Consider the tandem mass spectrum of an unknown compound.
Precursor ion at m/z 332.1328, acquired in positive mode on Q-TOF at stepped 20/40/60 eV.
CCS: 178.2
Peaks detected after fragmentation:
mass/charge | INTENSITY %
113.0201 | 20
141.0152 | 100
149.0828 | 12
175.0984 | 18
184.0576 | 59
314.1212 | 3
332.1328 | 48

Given [M+H]+, one obtains M = 332.1328 - 1.0073 = 331.1255 Da.
Elemental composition C16H15F2N5O (+3.2 ppm, RDBE 11), picked from 50 formulas within 10 ppm.
Annotated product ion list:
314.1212 C16H14F2N5+, loss of water (H2O)
184.0576 C9H8F2NO+, loss of C7H8N4
175.0984 C9H11N4+, loss of C7H5F2NO
141.0152 C7H3F2O+, loss of C9H13N5
113.0201 C6H3F2+, loss of C10H13N5O
Q: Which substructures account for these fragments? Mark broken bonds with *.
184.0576 *CCNC(=O)c1ccc(F)cc1F
175.0984 *CCNc1nnc(C)c(C)c1C#N
141.0152 *C(=O)c1ccc(F)cc1F
113.0201 *c1ccc(F)cc1F
Best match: Cc1nnc(NCCNC(=O)c2ccc(F)cc2F)c(C#N)c1C [C16H15F2N5O]
